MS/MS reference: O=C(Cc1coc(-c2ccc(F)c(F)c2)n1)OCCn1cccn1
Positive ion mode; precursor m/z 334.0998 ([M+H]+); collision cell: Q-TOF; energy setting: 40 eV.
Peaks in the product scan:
- > 30 %: 139.036, 113.071 [C5H9N2O+], 95.061 [C5H7N2+], 222.037 [C11H6F2NO2+]
- 5–30 %: 166.047 [C9H6F2N+], 194.042 [C10H6F2NO+], 141.015, 69.045 [C3H5N2+], 83.013 [C4H3O2+], 266.063 [C13H10F2NO3+]
- ≤ 5 %: 119.030, 68.050 [C4H6N+]
CCS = 167.2
